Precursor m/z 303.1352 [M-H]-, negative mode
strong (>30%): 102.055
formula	C16H20N2O4
precursor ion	C16H19N2O4-
fragments	102.055 C4H8NO2-
smiles	CC(C)(NC(=O)Cc1ccc(N2CCCC2=O)cc1)C(=O)O
instrument	Bruker timsTOF Pro 2
collision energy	40 eV
ccs	184.6
